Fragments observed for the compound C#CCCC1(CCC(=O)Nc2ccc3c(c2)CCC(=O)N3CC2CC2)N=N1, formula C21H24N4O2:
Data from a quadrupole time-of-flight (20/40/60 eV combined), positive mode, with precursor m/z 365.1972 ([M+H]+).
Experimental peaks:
[
77.0388|41.6 C6H5+,
91.0545|29.0 C7H7+,
132.0705|22.5 C8H8N2+,
133.0767|48.7 C8H9N2+,
145.0770|41.3 C9H9N2+,
161.0720|74.3 C9H9N2O+,
162.0793|59.3 C9H10N2O+,
175.0874|44.2 C10H11N2O+,
217.1342|100.0 C13H17N2O+,
267.1494|23.9 C17H19N2O+,
283.1447|46.7 C17H19N2O2+,
337.1916|48.5 C21H25N2O2+
]
CCS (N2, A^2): 198.4
